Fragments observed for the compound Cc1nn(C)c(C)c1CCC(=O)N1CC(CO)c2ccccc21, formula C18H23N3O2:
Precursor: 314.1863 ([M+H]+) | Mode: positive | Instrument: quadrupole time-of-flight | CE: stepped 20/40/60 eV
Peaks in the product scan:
ion 123.092: 100 | ion 132.081: 6 |
ion 150.092: 3 | ion 165.103: 9 |
ion 314.187: 42
CCS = 173.9
